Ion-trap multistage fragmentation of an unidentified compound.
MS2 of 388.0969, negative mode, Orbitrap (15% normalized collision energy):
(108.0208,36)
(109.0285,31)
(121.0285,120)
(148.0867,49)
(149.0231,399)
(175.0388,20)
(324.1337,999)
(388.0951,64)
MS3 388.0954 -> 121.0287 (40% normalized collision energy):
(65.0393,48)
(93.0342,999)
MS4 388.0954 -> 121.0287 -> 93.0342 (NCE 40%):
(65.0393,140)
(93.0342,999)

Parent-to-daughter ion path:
C18H18N3O5S- -(C11H13N3O3S)-> C7H5O2- -(CO)-> C6H5O-
{"adduct": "[M-H]-", "formula": "C18H19N3O5S", "smiles": "CC1Oc2ccccc2OC1C(=O)Nc1ccc2c(c1)N(C)S(=O)(=O)N2C"}
